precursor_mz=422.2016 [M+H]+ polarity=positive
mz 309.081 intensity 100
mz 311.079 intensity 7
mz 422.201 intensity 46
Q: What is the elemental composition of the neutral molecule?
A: C23H27N5OS
Q: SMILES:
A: Cc1ccccc1-n1c(SCC(=O)N2CC(C)CC(C)C2)nnc1-c1cccnc1
Q: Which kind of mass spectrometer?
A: Bruker timsTOF Pro 2
Q: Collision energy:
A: 20 eV
Q: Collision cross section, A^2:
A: 206.0
